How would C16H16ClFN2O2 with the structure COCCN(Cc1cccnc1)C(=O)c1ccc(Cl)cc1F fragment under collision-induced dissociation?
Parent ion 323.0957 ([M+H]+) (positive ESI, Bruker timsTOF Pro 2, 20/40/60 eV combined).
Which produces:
+++ [over 30%]	92.0499 [C6H6N+] 156.9858 [C7H3ClFO+] 323.0960 [C16H17ClFN2O2+]
++ [5 to 30%]	94.0655 [C6H8N+] 108.9844 [C6H2Cl+] 128.9905 [C6H3ClF+] 200.0277 [C9H8ClFNO+] 291.0698 [C15H13ClFN2O+]
+ [up to 5%]	65.0393
